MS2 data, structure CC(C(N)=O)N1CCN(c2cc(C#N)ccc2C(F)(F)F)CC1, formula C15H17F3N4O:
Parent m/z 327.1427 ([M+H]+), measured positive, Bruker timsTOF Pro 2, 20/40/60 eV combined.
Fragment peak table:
84.081 <6> C5H10N+ / 170.022 <5> C8H3F3N+ / 197.034 <15> C9H4F3N2+ / 205.058 <4> / 225.065 <16> C11H8F3N2+ / 253.083 <13> / 282.122 <100> C14H15F3N3+ / 327.144 <38> C15H18F3N4O+
CCS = 176.3
